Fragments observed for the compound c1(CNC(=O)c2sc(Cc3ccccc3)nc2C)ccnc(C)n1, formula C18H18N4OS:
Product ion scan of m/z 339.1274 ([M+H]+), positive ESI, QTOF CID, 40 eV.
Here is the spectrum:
pic 70.995 intensité 9, pic 91.055 intensité 45, pic 107.061 intensité 29, pic 112.022 intensité 100, pic 118.067 intensité 6, pic 122.072 intensité 9, pic 123.080 intensité 16, pic 124.087 intensité 3, pic 135.027 intensité 7, pic 144.082 intensité 8, pic 147.026 intensité 7, pic 148.035 intensité 5, pic 150.066 intensité 48, pic 154.065 intensité 5, pic 161.044 intensité 5, pic 175.030 intensité 3, pic 188.054 intensité 74, pic 190.069 intensité 61, pic 216.048 intensité 86, pic 294.108 intensité 8
CCS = 187.3
